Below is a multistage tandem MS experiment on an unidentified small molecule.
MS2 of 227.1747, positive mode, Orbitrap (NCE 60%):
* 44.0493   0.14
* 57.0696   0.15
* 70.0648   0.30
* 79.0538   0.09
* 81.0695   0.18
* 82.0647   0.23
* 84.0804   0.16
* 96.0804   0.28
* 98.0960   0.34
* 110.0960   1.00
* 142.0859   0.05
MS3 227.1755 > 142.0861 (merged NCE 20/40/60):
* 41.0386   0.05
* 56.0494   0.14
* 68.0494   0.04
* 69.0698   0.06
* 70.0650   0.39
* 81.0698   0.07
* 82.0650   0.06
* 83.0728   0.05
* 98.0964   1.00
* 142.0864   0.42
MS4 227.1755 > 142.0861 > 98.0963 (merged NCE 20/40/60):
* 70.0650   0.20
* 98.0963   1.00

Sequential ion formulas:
C12H23N2O2+ -(C5H11N)-> C7H12NO2+ -(CO2)-> C6H12N+
- Ion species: [M+H]+
- What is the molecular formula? C12H22N2O2
- Canonical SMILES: C1CCC2(CNC2)CN1C(=O)OC(C)(C)C
